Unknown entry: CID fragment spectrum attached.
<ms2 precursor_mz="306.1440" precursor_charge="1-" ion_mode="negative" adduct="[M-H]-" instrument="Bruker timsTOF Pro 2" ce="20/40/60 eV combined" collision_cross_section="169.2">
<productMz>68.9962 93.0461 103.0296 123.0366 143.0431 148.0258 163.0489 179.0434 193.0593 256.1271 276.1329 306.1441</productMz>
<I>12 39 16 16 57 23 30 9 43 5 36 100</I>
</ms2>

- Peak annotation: 276.1329 C12H17F3N3O-, 193.0593 C7H8F3N2O-, 163.0489 C6H6F3N2-, 143.0431 C6H5F2N2-, 93.0461 C5H5N2-
- Parent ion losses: CH2O (formaldehyde) to 276.1329
- Based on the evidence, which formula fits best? C13H20F3N3O2
- Degrees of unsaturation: 4
- Functional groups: amide, alcohol, pyrazole, trifluoromethyl
- Tentative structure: CCC(C)(C)NC(=O)Cn1cc(CCO)c(C(F)(F)F)n1
